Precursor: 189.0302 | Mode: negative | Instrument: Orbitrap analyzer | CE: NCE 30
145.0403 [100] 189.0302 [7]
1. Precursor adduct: [M-H]-
2. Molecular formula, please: C9H6N2O3
3. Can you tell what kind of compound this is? Organoheterocyclic compounds / Diazanaphthalenes
4. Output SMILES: O=C(O)c1c[nH]c2ccncc2c1=O
5. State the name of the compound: 4-HYDROXY-1,6-NAPHTHYRIDINE-3-CARBOXYLIC ACID
